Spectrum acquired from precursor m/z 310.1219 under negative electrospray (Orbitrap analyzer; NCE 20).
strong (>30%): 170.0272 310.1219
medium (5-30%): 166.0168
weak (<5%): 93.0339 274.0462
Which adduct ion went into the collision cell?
[M-H]-
Determine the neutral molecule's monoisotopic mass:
311.1304
Candidate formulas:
C15H14FN7 (-0.9 ppm), C14H18FN3O4 (+3.3 ppm), C14H21N3O3S (-3.8 ppm), C10H23ClN5O2P (+4.5 ppm), C10H17N9OS (+4.8 ppm); 18 CHNOPSFCl formulas within 5 ppm
Formula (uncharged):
C14H21N3O3S
Which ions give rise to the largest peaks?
170.0272 C7H8NO2S-
State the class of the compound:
Benzenoids > Benzene and substituted derivatives > Benzenesulfonamides
Tentative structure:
Cc1ccc(S(=O)(=O)NC(=O)NN2CCCCCC2)cc1
Which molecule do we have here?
tolazamide
